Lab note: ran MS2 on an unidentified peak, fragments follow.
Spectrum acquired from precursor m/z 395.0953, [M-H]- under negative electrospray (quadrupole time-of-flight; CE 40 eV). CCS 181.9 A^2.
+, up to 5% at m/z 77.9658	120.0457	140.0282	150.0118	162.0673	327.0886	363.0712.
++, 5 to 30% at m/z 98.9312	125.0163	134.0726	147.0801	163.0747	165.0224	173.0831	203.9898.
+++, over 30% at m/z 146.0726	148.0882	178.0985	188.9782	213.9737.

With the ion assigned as [M-H]-, the free molecule has mass 395.0953 + 1.0073 = 396.1026.
Within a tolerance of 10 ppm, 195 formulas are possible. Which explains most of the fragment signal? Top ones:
C16H18F5N2O2P -0.1 ppm, 97%
C15H15ClF2N8O +0.1 ppm, 97%
C12H18F2N6O5S -0.4 ppm, 97%
C17H21ClN4O3S +0.7 ppm, 100%
Best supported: C17H21ClN4O3S, mass error +0.7 ppm, RDBE 9.
With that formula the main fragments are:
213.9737 C8H5ClNO2S-, loss of C9H15N3O
203.9898 C7H7ClNO2S-, loss of C10H13N3O
188.9782 C7H6ClO2S-, loss of C10H14N4O
178.0985 C9H12N3O-, loss of C8H8ClNO2S
173.0831 C9H9N4-, loss of C8H11ClO3S
148.0882 C8H10N3-, loss of C9H10ClNO3S
146.0726 C8H8N3-, loss of C9H12ClNO3S
134.0726 C7H8N3-, loss of C10H12ClNO3S
125.0163 C7H6Cl-, loss of C10H14N4O3S
Cleavage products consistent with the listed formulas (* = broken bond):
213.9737 *CN(*)S(=O)(=O)c1c(C)cccc1Cl
203.9898 *N(*)S(=O)(=O)c1c(C)cccc1Cl
188.9782 *S(=O)(=O)c1c(C)cccc1Cl
178.0985 *C(CC(*)c1nc(C2CC2)n[nH]1)OC
We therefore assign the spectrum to COC1CC(c2nc(C3CC3)n[nH]2)N(S(=O)(=O)c2c(C)cccc2Cl)C1, a compound of formula C17H21ClN4O3S.
